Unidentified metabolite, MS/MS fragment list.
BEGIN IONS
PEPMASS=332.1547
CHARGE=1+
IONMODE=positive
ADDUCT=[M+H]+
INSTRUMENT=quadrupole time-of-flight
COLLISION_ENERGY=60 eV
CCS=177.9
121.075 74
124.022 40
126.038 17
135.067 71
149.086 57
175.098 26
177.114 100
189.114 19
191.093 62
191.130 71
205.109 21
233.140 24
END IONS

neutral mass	331.1467
fragments	233.140 C12H17N4O+, 205.109 C10H13N4O+, 191.130 C10H15N4+, 191.093 C9H11N4O+, 177.114 C9H13N4+, 175.098 C9H11N4+, 135.067 C6H7N4+, 124.022 C6H6NS+
formula	C16H21N5OS
rdbe	9
groups	aniline nitrogen, morpholine, pyrrolidine, thiazole, pyrimidine
smiles	Cc1csc(C2CN(c3cc(N4CCCC4)ncn3)CCO2)n1
